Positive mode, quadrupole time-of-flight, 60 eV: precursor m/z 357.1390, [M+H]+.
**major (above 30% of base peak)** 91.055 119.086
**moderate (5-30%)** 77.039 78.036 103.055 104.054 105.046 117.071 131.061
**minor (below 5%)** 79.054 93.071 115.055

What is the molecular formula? C18H20N4O2S
What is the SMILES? CCn1c(-c2ccccn2)nnc1S(=O)(=O)Cc1cc(C)cc(C)c1
